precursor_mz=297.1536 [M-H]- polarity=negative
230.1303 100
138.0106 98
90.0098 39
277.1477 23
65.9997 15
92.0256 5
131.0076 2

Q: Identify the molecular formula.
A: C14H20F2N4O
Q: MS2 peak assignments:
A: 277.1477 C14H18FN4O-; 230.1303 C13H16N3O-; 138.0106 C5HFN3O-; 90.0098 C4N3-; 65.9997 C3NO-
Q: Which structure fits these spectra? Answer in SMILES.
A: O=C(Nc1cnn(C(F)F)c1)N1CCC2(CCCC2)CC1
Q: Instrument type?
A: Bruker timsTOF Pro 2
Q: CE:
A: 40 eV
Q: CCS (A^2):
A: 174.2
